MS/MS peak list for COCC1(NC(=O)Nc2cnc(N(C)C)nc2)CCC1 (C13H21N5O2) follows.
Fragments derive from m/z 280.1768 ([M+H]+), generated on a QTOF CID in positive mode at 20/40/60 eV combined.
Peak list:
        mass  Rel. Int. %
=========================
     96.0562            5
    122.0355           17
    124.0750            7
    139.0989            4
    150.0544           15
    163.0624            8
    165.0781          100
    280.1779           27
